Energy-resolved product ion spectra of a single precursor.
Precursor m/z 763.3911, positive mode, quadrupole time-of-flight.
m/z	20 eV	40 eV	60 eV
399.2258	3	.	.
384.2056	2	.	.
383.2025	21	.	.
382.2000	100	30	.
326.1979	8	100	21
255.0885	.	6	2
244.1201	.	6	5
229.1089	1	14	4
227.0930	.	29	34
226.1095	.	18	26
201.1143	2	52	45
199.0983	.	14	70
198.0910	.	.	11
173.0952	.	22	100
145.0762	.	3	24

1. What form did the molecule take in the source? [2M+H]+
2. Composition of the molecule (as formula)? C19H23N7O2
3. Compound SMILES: Cc1ccc(-c2nnn(Cc3nc(CC(=O)NC4CCCCC4)no3)n2)cc1
